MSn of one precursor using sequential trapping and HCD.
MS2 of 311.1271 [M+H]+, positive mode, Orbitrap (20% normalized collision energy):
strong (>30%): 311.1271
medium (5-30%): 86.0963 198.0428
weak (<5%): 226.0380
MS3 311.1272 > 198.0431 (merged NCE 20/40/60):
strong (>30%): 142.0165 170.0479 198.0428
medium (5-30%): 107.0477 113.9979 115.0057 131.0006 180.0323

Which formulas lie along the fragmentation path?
C14H20ClN4O2+ -(C6H11NO)-> C8H9ClN3O+
- Identify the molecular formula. C14H19ClN4O2
- Canonical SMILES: c1(Cl)cnc(N2CCOC(C(=O)N3CCCCC3)C2)nc1
- Any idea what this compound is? 4-(5-chloropyrimidin-2-yl)-2-(piperidine-1-carbonyl)morpholine
